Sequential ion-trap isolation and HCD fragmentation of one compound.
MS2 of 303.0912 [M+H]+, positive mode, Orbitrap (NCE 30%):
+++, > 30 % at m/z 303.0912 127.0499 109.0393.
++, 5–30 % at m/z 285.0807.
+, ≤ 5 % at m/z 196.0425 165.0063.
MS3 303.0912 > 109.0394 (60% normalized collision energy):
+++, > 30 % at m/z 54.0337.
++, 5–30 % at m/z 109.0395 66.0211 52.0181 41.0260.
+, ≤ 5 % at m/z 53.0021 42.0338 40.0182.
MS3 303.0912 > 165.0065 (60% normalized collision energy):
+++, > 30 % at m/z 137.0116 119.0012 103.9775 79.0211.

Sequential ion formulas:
C14H15N4O2S+ -(C9H10N2OS)-> C5H5N2O+
Formula: C14H14N4O2S. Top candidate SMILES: COc1ccc(C)c2sc(NC(=O)c3ccn(C)n3)nc12.
